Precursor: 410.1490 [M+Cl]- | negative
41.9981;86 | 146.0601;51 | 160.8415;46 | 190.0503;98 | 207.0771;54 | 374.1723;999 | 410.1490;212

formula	C19H25N3O5
precursor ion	C19H25ClN3O5-
diagnostic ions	41.9981 = cyanate
groups	amide; lactam; methoxy; benzene ring
smiles	COc1cccc(C(=O)NCC(=O)NC2CCC(=O)NC2C2CCCO2)c1
name	2-[(3-methoxyphenyl)formamido]-N-[6-oxo-2-(oxolan-2-yl)piperidin-3-yl]acetamide
instrument	Orbitrap ID-X
collision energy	stepped or merged NCE 20/30/60
